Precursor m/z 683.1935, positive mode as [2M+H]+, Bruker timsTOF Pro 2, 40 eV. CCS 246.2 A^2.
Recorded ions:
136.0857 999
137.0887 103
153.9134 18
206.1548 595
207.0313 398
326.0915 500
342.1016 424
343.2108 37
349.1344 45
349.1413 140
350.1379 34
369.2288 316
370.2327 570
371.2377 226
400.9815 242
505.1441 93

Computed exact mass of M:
341.0933
Deduce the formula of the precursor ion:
C30H39N2O12S2+
Assign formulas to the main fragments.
342.1016 C15H20NO6S+
Give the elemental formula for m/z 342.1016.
C15H20NO6S+
Best-fit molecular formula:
C15H19NO6S
Double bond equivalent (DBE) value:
7
Which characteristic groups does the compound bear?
carboxylic acid, amide, sulfone, methoxy, benzene ring
Molecular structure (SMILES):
COc1cc(NC(=O)CS(=O)(=O)C2CCCC2)ccc1C(=O)O
